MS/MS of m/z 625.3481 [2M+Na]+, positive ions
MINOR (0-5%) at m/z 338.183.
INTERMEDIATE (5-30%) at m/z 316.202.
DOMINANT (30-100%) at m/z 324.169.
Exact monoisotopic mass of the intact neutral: 301.1790
Elemental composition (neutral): C17H23N3O2
rdbe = 8
Instrument: Bruker timsTOF Pro 2
Which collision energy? 40 eV
CCS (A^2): 247.9
